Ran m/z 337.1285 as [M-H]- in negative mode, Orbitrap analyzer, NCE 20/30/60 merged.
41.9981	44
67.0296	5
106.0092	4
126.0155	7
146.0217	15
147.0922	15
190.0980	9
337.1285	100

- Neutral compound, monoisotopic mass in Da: 338.1354
- Formula: C16H17F3N4O
- Identify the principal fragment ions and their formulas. 147.0922 C9H11N2-; 146.0217 C6H3F3N-; 41.9981 CNO-
- double_bond_equivalents: 9
- Which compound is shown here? 2-{4-[(1H-imidazol-2-yl)methyl]piperidine-1-carbonyl}-3-(trifluoromethyl)pyridine
- Resolved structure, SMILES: O=C(c1ncccc1C(F)(F)F)N1CCC(Cc2ncc[nH]2)CC1
